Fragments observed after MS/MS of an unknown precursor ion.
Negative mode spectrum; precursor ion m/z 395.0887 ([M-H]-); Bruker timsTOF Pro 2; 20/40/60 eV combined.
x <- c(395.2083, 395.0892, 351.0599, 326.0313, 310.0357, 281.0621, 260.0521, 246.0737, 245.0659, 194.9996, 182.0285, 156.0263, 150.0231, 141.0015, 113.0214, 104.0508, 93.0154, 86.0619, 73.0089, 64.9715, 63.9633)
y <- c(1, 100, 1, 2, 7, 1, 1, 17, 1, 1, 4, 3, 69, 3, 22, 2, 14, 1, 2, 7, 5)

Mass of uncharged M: 396.0955
Molecular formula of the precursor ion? C18H17F2N2O4S-
Fragmentation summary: 246.0737 C14H10F2NO-; 150.0231 C4H8NO3S-; 113.0214 C6H3F2-
m/z 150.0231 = C4H8NO3S-
Precursor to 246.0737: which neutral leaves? C4H7NO3S
So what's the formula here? C18H18F2N2O4S
Calculate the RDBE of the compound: 10
Functional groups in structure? amide; sulfonamide; benzene ring; morpholine; aryl fluoride
Candidate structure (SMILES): c1(C(=O)NCc2ccccc2S(=O)(=O)N2CCOCC2)cc(F)cc(F)c1
